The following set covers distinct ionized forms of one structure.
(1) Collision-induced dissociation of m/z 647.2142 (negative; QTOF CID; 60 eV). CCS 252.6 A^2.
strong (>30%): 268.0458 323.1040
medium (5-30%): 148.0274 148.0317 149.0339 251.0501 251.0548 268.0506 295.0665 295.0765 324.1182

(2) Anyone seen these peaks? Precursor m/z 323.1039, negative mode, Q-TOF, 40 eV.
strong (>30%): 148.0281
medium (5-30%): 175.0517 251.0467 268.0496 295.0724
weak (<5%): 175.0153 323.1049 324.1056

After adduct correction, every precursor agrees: 324.1107 from 647.2142 as [2M-H]-, 324.1112 from 323.1039 as [M-H]-.
{"formula": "C18H16N2O4", "fragments": "from the [2M-H]- precursor, 323.1040 C18H15N2O4-, 149.0339 C7H5N2O2-, 148.0274 C7H4N2O2-", "smiles": "O=C(Nc1ccc2oc(=O)[nH]c2c1)c1ccccc1OC1CCC1"}
